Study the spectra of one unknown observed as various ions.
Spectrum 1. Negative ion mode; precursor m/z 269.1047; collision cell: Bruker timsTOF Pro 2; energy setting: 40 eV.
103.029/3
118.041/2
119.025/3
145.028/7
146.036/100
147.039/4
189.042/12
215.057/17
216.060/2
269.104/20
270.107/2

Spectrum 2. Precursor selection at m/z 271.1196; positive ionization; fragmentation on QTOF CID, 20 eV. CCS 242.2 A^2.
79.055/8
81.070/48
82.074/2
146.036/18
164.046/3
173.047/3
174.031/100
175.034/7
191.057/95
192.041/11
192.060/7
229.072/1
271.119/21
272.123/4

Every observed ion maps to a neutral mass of 270.1120 from 269.1047 as [M-H]-; 270.1123 from 271.1196 as [M+H]+.
Formula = C14H14N4O2
Fragments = from the [M+H]+ precursor, 191.057 C8H7N4O2+, 174.031 C8H4N3O2+, 146.036 C7H4N3O+, 81.070 C6H9+, 79.055 C6H7+
Smiles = O=C(NC1CC2CC2C1)c1cc2c(=O)[nH]cnc2cn1
Name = N-{bicyclo[3.1.0]hexan-3-yl}-4-oxo-3H,4H-pyrido[3,4-d]pyrimidine-6-carboxamide
